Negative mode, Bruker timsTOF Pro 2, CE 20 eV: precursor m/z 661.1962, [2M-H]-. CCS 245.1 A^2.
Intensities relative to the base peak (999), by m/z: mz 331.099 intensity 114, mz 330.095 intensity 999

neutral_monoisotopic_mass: 331.1020. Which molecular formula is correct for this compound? C18H15F2NO3. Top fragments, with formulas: 330.095 C18H14F2NO3-.
